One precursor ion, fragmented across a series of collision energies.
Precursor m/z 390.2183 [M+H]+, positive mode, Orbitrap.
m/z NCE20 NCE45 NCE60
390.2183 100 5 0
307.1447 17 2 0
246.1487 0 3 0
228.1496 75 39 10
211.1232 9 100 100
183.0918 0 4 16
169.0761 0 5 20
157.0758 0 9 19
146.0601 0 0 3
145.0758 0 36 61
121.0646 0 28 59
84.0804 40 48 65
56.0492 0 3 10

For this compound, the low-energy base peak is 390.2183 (C24H28N3O2+) and the high-energy base peak is 211.1232 (C14H15N2+).
- What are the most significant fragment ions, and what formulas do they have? 307.1447 C19H19N2O2+; 228.1496 C14H18N3+; 211.1232 C14H15N2+; 183.0918 C12H11N2+; 169.0761 C11H9N2+; 157.0758 C10H9N2+; 145.0758 C9H9N2+; 121.0646 C8H9O+
- Assigned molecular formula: C24H27N3O2
- Identify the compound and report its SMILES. COc1ccc(CCC(=O)N(c2nccc3ccccc23)C2CCCNC2)cc1
- Which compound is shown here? R-IMPP
